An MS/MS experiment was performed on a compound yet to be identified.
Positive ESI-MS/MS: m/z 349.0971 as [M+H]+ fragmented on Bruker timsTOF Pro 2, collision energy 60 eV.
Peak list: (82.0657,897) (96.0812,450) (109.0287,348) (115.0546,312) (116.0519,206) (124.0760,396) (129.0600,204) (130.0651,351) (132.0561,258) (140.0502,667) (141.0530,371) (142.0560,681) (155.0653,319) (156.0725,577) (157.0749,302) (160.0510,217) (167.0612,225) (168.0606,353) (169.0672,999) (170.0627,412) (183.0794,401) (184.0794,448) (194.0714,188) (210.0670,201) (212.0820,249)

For [M+H]+ the neutral molecule weighs 349.0971 - 1.0073 = 348.0898.
Formula: C15H16N4O4S, +1.7 ppm, RDBE 10 (one of 107 candidates at 10 ppm).
Formulas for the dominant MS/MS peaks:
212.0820 C12H10N3O+, loss of C3H7NO3S
160.0510 C8H6N3O+, loss of C7H11NO3S
132.0561 C7H6N3+, loss of C8H11NO4S
109.0287 C6H5O2+, loss of C9H12N4O2S
82.0657 C5H8N+, loss of C10H9N3O4S
Final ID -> Cc1oc(S(=O)(=O)N(C)C)cc1C(=O)Nc1ccc2c[nH]nc2c1 | C15H16N4O4S
